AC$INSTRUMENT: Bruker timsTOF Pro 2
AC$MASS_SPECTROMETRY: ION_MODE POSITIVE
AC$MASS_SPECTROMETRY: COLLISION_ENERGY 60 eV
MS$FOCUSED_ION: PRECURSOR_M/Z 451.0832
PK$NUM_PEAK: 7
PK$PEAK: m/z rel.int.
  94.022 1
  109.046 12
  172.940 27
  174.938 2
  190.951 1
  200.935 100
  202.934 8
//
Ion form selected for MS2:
[M+H]+
Empirical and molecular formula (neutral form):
C21H21BrF2N2O2
Which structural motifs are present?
amide, benzene ring, piperidine, aryl fluoride, aryl bromide
Structure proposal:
c1(F)cc(C(=O)N2CCCC(C(=O)N(C)Cc3cccc(F)c3)C2)ccc1Br
